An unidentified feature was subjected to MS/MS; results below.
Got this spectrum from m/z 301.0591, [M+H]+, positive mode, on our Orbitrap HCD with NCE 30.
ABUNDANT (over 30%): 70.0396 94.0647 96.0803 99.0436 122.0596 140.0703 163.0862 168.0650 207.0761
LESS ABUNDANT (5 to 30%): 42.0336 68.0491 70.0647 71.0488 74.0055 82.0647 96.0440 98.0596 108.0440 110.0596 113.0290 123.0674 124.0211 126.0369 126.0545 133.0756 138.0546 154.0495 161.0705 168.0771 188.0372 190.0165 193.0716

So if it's [M+H]+, the molecule itself is 301.0591 - 1.0073 = 300.0518 Da.
Got 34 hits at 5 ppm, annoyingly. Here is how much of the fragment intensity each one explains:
C8H14F2N4O2S2 -2.7 ppm, 92%
C9H15F2N2O3PS +3.1 ppm, 87%
C10H12N4O5S -3.4 ppm, 100%
C8H11F3N4O3S +4.8 ppm, 86%
C10H12N4O5S accounts for the largest share of fragment intensity and is selected (-3.4 ppm, RDBE 7).
Candidate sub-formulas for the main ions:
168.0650 C8H10NO3+, loss of C2H3N3O2S
140.0703 C7H10NO2+, loss of C3H3N3O3S
122.0596 C7H8NO+, loss of C3H5N3O4S
110.0596 C6H8NO+, loss of C4H5N3O4S
99.0436 C5H7O2+, loss of C5H6N4O3S
70.0396 C2H4N3+, loss of C8H9NO5S
68.0491 C4H6N+, loss of C6H7N3O5S
Annotation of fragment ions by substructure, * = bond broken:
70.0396 *n1ccnn1
Chemotaxonomic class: Organic acids and derivatives > Carboxylic acids and derivatives > Amino acids, peptides, and analogues
Annotated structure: Tazobactam (C10H12N4O5S), CC1(Cn2ccnn2)C(C(=O)O)N2C(=O)CC2S1(=O)=O
